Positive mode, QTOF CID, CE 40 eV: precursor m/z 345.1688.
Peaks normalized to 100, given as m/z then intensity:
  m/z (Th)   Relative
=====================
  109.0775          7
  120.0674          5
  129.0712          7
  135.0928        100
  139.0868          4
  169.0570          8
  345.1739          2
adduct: [M+Na]+
neutral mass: 322.1794
fragments: 135.0928 C8H11N2+, 129.0712 C10H9+, 109.0775 C6H9N2+
formula: C19H22N4O
rdbe: 11
smiles: Cn1ncc2c1CCCC2NC(=O)CCc1c[nH]c2ccccc12
